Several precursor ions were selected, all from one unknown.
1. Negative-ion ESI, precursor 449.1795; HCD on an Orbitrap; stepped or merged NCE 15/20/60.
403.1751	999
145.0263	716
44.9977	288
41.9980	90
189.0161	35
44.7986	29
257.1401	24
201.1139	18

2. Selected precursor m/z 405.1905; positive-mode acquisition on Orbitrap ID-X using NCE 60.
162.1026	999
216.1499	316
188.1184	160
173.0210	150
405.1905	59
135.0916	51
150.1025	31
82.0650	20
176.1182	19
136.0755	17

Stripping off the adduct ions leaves 404.1813 from 449.1795 as [M+HCOO]-; 404.1832 from 405.1905 as [M+H]+.
Formula: C21H23F3N4O
Fragments: from the [M+HCOO]- precursor, 403.1751 C21H22F3N4O-; 41.9980 CNO-
Name: N-[1-(5,6,7,8-tetrahydrocinnolin-3-yl)piperidin-4-yl]-3-(trifluoromethyl)benzamide
Smiles: O=C(NC1CCN(c2cc3c(nn2)CCCC3)CC1)c1cccc(C(F)(F)F)c1
